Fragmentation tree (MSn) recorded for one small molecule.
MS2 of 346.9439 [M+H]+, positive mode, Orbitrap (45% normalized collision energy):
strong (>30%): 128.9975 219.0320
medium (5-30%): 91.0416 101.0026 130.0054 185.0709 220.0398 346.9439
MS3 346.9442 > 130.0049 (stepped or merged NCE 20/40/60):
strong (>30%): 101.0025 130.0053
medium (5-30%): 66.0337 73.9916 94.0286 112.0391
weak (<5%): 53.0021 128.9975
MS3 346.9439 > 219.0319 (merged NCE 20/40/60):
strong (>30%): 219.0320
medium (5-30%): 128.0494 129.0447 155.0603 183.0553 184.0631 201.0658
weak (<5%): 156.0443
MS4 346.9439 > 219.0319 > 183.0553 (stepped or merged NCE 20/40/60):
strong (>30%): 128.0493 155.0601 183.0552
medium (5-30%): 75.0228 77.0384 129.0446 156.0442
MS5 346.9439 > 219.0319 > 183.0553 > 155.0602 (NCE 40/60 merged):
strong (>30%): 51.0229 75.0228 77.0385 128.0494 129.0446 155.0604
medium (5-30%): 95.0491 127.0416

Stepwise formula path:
C11H9ClIN2O+ -(C6H4IN)-> C5H5ClNO+
C11H9ClIN2O+ -(HI)-> C11H8ClN2O+ -(ClH)-> C11H7N2O+ -(CO)-> C10H7N2+
FORMULA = C11H8ClIN2O
SMILES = Cc1nc(I)ccc1Oc1ccnc(Cl)c1
